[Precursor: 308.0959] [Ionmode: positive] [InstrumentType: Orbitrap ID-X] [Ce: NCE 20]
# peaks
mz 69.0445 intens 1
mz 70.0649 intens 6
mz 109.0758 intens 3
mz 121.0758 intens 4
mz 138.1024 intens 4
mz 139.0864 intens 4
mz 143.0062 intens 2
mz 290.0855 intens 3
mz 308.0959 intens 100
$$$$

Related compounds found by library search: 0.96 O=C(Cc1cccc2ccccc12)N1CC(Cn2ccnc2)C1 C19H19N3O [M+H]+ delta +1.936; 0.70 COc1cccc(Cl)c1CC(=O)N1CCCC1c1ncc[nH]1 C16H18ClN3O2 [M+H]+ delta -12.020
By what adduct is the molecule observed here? [M+H]+
Top-ranked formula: C15H15ClFN3O
Canonical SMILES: O=C(Cc1c(F)cccc1Cl)N1CC(Cn2ccnc2)C1
What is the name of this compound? 2-(2-chloro-6-fluorophenyl)-1-{3-[(1H-imidazol-1-yl)methyl]azetidin-1-yl}ethan-1-one
